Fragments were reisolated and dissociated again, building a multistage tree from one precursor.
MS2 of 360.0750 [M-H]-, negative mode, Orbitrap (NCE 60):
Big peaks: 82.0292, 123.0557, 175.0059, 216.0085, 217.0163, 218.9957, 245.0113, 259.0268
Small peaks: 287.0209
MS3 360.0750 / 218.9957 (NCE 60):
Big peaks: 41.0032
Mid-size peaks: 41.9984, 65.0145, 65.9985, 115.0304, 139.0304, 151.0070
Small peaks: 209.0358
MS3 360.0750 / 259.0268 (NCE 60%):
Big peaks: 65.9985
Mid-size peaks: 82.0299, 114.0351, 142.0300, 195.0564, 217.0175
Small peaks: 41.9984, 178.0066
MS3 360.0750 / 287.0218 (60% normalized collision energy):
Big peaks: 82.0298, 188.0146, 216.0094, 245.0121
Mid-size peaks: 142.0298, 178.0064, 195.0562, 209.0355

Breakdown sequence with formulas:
C17H15ClN3O4-, minus C7H11NO2 gives C10H4ClN2O2-
FORMULA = C17H16ClN3O4
SMILES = COC(=O)c1c(NCc2c(C)noc2C)c2cccc(Cl)c2[nH]c1=O
